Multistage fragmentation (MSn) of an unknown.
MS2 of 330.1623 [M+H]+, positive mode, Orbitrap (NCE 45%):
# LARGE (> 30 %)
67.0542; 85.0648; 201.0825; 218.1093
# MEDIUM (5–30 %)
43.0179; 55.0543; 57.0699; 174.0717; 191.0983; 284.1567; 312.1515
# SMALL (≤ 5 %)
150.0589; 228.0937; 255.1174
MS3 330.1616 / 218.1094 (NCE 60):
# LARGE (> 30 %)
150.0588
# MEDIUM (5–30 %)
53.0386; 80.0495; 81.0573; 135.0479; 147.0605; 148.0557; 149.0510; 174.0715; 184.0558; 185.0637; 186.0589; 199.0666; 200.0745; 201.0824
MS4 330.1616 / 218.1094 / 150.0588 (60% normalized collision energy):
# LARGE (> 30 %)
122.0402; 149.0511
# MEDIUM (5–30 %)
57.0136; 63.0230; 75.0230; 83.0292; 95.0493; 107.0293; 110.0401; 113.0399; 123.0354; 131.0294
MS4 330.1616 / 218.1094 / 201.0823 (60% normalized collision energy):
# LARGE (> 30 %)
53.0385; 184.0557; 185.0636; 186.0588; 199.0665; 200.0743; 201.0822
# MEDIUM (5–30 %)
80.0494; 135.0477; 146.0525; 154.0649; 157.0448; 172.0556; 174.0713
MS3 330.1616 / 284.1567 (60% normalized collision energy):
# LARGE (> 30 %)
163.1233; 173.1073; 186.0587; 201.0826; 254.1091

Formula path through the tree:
C18H21FN3O2+, minus C6H8O2 gives C12H13FN3+, minus H3N gives C12H10FN2+
C18H21FN3O2+, minus CH2O2 gives C17H19FN3+
formula: C18H20FN3O2
smiles: C1COCCC1C(=O)Nc1nn(-c2ccc(F)cc2)c2c1CCC2
